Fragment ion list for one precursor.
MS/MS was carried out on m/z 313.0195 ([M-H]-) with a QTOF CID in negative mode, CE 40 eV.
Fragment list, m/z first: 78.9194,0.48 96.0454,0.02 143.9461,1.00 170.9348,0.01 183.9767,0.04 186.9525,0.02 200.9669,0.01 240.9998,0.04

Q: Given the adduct [M-H]-, what is the neutral mass? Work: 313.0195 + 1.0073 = 314.0268 Da.
The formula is C12H15BrN2O3 (+0.5 ppm, RDBE 6).
So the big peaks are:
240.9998 C9H10BrN2O-, loss of C3H4O2
183.9767 C7H7BrN-, loss of C5H7NO3
143.9461 C4H3BrN-, loss of C8H11NO3
78.9194 Br-, loss of C12H14N2O3; bromide
Structure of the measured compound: 2-[1-(4-bromo-1-ethyl-1H-pyrrol-2-yl)-N-(prop-2-en-1-yl)formamido]acetic acid, C12H15BrN2O3, C=CCN(CC(=O)O)C(=O)c1cc(Br)cn1CC.
